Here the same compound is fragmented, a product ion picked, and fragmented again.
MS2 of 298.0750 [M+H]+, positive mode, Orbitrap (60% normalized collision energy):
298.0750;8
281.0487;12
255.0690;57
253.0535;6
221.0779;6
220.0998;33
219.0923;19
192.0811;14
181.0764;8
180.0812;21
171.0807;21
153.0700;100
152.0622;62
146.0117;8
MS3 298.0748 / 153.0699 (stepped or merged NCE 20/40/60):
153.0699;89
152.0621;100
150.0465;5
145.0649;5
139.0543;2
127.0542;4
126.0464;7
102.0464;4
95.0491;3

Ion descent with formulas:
C16H13ClN3O+, minus C4H4ClN3O gives C12H9+
{"formula": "C16H12ClN3O", "smiles": "Nc1nc(=O)n(-c2cccc(-c3ccccc3)c2)cc1Cl"}
